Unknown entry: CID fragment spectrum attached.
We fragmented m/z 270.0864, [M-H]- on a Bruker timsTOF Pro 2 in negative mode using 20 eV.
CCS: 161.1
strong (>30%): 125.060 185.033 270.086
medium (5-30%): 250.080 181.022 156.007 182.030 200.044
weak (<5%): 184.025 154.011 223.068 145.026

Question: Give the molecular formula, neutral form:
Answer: C12H12F3N3O
Question: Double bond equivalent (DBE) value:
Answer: 7
Question: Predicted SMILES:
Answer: CC(C)c1nnc(NCc2cc(F)c(F)c(F)c2)o1
